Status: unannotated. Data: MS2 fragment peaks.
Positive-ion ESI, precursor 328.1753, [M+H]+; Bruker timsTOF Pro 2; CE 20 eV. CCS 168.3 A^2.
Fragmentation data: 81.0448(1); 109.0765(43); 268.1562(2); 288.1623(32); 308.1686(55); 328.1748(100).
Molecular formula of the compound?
C15H20F3N5
Detected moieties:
secondary amine; imidazole; pyrazole; trifluoromethyl
Give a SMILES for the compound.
CCn1nccc1CNCC1CCc2nc(C(F)(F)F)cn2C1
